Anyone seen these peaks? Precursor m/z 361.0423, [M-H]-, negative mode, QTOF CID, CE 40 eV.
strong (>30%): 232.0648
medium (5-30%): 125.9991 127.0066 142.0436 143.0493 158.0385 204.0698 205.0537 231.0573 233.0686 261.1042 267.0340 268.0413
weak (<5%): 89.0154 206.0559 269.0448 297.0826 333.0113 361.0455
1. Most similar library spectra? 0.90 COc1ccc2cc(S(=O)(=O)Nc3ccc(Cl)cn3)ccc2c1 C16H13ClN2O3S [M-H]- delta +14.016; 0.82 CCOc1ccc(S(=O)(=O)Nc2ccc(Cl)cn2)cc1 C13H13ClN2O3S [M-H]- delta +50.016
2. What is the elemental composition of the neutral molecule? C17H15ClN2O3S
3. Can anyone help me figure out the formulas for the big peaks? 268.0413 C15H10NO2S-, 127.0066 C5H4ClN2-, 125.9991 C5H3ClN2-
4. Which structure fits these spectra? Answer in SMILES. CCOc1ccc2cc(S(=O)(=O)Nc3ccc(Cl)cn3)ccc2c1
